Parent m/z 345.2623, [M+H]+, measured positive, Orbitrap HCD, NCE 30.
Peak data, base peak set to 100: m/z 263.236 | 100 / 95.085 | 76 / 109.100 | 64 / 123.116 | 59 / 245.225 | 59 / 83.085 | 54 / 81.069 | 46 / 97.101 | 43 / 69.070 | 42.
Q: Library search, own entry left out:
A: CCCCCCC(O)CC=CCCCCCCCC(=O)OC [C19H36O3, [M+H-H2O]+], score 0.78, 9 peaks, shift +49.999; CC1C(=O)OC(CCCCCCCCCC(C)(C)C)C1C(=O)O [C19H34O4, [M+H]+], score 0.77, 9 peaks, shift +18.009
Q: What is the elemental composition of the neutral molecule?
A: C19H36O5
Q: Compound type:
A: Fatty acids and conjugates
Q: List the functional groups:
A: carboxylic acid; alcohol
Q: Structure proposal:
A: CC(C)(CCCCCC(O)CCCCCC(C)(C)C(=O)O)C(=O)O
Q: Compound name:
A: bempedoic acid
